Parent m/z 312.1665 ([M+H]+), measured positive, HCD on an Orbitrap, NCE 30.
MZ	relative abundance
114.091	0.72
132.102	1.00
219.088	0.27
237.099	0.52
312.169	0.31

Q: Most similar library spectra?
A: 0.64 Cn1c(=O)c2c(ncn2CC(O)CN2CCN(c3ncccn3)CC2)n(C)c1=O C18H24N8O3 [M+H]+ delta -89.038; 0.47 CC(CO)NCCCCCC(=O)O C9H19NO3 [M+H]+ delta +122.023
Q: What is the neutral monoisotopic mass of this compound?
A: 311.1594
Q: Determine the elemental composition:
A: C13H21N5O4
Q: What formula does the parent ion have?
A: C13H22N5O4+
Q: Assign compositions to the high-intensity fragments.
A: 237.099 C10H13N4O3+; 219.088 C10H11N4O2+; 132.102 C6H14NO2+; 114.091 C6H12NO+
Q: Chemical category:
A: Imidazopyrimidines / Purines and purine derivatives
Q: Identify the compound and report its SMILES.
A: CN(CCO)CC(O)Cn1cnc2c1c(=O)n(C)c(=O)n2C
Q: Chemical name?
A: Xanthinol
